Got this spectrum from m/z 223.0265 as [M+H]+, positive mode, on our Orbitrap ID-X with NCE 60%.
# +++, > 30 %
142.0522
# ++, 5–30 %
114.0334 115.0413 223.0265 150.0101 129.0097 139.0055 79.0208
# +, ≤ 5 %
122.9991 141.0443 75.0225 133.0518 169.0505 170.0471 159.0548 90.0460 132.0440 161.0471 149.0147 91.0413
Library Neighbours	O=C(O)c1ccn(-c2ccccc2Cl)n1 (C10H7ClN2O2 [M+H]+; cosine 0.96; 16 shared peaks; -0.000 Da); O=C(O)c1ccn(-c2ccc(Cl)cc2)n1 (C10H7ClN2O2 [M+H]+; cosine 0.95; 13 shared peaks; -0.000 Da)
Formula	C10H7ClN2O2
Fragments	142.0522 C9H6N2+, 141.0443 C9H5N2+, 75.0225 C6H3+
Smiles	O=C(O)c1ccn(-c2cccc(Cl)c2)n1
